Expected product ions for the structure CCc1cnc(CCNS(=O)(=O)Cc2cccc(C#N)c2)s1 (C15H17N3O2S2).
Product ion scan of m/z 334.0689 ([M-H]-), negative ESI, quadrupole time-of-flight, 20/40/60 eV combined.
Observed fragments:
m=195.023;h=100
m=334.070;h=70
m=126.039;h=42
m=116.051;h=23
m=78.973;h=15
m=124.022;h=14
m=180.013;h=12
m=207.024;h=11
m=91.981;h=8
m=64.970;h=7
m=110.007;h=5
m=143.063;h=5
m=63.962;h=3
m=102.034;h=3
Ion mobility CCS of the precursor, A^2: 178.6
